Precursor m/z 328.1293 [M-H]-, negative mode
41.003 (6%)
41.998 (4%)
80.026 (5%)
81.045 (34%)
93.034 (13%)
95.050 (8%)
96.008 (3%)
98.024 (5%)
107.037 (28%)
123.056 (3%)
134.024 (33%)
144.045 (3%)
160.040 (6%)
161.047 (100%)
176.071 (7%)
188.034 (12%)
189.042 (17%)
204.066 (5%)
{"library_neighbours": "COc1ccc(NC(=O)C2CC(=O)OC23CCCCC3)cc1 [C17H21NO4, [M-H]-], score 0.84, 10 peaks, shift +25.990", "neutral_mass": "329.1376", "formula": "C17H19N3O4", "smiles": "COc1ccc(NC(=O)CCC(=O)NN=Cc2ccc(C)o2)cc1", "instrument": "Orbitrap ID-X", "collision_energy": "60% (normalized)"}
